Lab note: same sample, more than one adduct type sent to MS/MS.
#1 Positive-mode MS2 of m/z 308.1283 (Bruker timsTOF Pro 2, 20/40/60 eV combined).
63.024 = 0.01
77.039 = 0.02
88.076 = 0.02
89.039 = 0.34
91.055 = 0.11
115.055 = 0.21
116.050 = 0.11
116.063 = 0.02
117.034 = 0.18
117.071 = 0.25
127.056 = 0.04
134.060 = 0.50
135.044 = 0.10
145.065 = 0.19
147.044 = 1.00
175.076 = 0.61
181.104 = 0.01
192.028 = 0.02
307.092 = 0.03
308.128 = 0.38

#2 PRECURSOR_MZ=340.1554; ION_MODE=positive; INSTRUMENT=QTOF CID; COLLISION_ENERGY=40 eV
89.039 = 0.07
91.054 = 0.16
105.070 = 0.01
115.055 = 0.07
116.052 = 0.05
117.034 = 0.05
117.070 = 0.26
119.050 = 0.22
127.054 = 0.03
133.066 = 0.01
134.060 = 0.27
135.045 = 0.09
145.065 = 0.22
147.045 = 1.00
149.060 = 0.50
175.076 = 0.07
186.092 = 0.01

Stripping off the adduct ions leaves 339.1472 from 308.1283 as [M+H-CH3OH]+, 339.1481 from 340.1554 as [M+H]+.
Formula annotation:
C20H21NO4
Product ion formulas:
from the [M+H]+ precursor, 149.060 C9H9O2+, 147.045 C9H7O2+, 145.065 C10H9O+, 134.060 C8H8NO+, 117.070 C9H9+
2D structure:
COCc1ccccc1C(=O)NCC1(c2ccc3c(c2)OCO3)CC1
Compound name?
N-{[1-(1,3-dioxaindan-5-yl)cyclopropyl]methyl}-2-(methoxymethyl)benzamide
